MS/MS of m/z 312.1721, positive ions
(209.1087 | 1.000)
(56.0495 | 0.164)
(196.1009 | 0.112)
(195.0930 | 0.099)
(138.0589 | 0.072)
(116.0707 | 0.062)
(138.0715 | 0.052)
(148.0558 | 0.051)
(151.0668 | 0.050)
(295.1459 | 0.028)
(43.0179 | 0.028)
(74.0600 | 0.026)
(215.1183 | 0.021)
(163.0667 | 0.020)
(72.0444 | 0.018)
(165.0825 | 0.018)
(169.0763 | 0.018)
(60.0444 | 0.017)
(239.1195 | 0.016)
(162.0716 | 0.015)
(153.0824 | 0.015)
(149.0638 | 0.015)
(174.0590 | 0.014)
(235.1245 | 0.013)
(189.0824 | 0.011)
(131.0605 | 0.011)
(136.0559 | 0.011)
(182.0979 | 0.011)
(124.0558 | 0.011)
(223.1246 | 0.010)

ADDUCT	[M+H]+
CANDIDATE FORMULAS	C15H22FN3O3 (+1.0 ppm), C11H21N9S (+2.4 ppm), C9H23FN7O2P (+4.3 ppm); 14 CHNOPSFCl formulas within 5 ppm
FORMULA	C15H22FN3O3
GROUPS	amide; alcohol; primary amine; aniline nitrogen; benzene ring; morpholine; aryl fluoride
NAME	BL6BV7F8EG
SMILES	CC(=O)N(CC(O)CN)c1ccc(N2CCOCC2)c(F)c1
INSTRUMENT	Orbitrap ID-X
COLLISION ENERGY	60% (normalized)
